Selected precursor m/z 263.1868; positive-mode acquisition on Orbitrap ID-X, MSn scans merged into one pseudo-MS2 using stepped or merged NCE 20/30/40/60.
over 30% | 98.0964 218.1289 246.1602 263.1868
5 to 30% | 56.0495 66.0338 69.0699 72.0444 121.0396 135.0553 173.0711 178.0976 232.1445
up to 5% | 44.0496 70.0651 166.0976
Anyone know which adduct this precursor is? [M+H]+
Which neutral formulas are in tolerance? C14H22N4O (+0.6 ppm), C14H30S2 (+2.4 ppm), C11H23FN4O2 (-3.7 ppm)
Determine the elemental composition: C14H22N4O
Which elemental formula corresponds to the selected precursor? C14H23N4O+
Identify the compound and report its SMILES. CN(C)C(=O)c1ccc(N2CCC(CCN)C2)nc1
